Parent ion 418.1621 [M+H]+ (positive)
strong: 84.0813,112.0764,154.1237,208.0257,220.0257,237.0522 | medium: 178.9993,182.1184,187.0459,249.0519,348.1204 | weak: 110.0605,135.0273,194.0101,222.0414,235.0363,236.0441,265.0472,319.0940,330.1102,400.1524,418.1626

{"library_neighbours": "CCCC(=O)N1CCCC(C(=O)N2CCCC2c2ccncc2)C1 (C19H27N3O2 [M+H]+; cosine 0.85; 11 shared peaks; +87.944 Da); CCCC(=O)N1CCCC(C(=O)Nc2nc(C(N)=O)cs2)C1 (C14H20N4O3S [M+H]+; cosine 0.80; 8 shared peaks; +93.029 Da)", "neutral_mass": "417.1545", "candidate_formulas": "C21H27N3O2S2 (+0.8 ppm), C22H28NO3PS (+5.0 ppm), C26H19N5O (-9.9 ppm); 147 CHNOPSFCl formulas within 10 ppm", "formula": "C21H27N3O2S2", "diagnostic_ions": "84.0813 = tetrahydropyridinium (piperidine type)", "groups": "amide; piperidine; thiophene; thiazole", "smiles": "CCCC(=O)N1CCCC(C(=O)N2CCc3sc(-c4csc(C)n4)cc3C2)C1", "instrument": "Bruker timsTOF Pro 2", "collision_energy": "40 eV", "ccs": "194.2"}
